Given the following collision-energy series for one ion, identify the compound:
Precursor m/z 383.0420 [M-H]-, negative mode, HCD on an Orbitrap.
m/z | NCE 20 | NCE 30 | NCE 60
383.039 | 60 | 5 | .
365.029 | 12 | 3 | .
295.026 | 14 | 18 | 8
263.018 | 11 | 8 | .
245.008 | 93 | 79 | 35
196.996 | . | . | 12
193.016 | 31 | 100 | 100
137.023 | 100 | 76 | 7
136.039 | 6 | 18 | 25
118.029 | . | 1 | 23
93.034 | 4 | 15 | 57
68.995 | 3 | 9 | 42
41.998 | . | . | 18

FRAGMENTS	41.998 CNO-
FORMULA	C17H12ClF3N2O3
NAME	[3-(4-chlorophenyl)-5-hydroxy-5-(trifluoromethyl)-4H-pyrazol-1-yl]-(2-hydroxyphenyl)methanone
SMILES	O=C(c1ccccc1O)N1N=C(c2ccc(Cl)cc2)CC1(O)C(F)(F)F
